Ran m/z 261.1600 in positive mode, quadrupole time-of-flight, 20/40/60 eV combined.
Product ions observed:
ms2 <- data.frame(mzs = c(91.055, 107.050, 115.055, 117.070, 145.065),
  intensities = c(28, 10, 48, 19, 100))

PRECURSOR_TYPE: [M+H]+. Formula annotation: C15H20N2O2. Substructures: amide; secondary amine; benzene ring; alkyne. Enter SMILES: C#CCOc1ccc(CNC(C)CC(=O)NC)cc1.
